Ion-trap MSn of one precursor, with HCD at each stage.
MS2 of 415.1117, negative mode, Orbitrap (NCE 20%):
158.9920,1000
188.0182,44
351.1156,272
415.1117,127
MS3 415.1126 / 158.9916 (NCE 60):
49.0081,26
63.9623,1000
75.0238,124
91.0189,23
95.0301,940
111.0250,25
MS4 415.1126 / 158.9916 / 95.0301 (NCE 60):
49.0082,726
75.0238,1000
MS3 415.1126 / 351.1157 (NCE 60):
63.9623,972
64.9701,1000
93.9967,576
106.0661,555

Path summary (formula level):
C21H20FN2O4S-, minus C15H16N2O2 gives C6H4FO2S-, minus O2S gives C6H4F-
Adduct: [M-H]-
Formula: C21H21FN2O4S
Smiles: CN(C1CCc2c(CC(=O)O)c3ccccc3n2C1)S(=O)(=O)c1ccc(F)cc1
